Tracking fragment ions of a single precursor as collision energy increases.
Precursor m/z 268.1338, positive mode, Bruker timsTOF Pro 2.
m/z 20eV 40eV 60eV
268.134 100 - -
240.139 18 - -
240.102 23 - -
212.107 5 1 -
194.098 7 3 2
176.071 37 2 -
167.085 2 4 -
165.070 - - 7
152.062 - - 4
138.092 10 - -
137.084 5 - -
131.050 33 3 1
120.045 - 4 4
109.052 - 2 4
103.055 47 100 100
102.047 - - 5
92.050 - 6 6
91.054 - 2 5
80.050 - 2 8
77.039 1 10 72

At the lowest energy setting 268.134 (C17H18NO2+) is the base peak; at the highest, 103.055 (C8H7+) is.
1. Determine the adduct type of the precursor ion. [M+H]+
2. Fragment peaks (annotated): 240.139 C16H18NO+; 240.102 C15H14NO2+; 176.071 C10H10NO2+; 138.092 C8H12NO+; 131.050 C9H7O+; 103.055 C8H7+; 77.039 C6H5+
3. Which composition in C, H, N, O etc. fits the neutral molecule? C17H17NO2
4. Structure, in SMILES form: CCOc1ccccc1NC(=O)C1Cc2ccccc21
5. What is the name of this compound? N-(2-ethoxyphenyl)bicyclo[4.2.0]octa-1,3,5-triene-7-carboxamide
